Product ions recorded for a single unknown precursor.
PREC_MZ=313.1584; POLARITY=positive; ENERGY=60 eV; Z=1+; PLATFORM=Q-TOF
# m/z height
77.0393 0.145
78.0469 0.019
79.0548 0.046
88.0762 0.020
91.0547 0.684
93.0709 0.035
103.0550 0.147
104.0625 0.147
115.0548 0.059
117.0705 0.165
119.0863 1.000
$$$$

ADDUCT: [M+H]+
FORMULA: C15H24N2O3S
SMILES: Cc1cc(C)cc(CNCCS(=O)(=O)N2CCOCC2)c1
NAME: [(3,5-dimethylphenyl)methyl][2-(morpholine-4-sulfonyl)ethyl]amine
